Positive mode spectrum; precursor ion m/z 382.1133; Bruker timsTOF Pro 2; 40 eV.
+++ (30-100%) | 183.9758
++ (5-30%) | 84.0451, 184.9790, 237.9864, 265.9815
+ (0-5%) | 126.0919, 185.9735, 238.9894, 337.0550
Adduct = [M+H]+
Neutral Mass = 381.1052
Fragments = 265.9815 C11H9BrNO2+, 237.9864 C10H9BrNO+, 183.9758 C7H7BrN+, 84.0451 C4H6NO+
Formula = C17H24BrN3O2
Smiles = c1(NC(=O)C2CC(=O)N(C(C)C)C2)ccc(CN(C)C)c(Br)c1
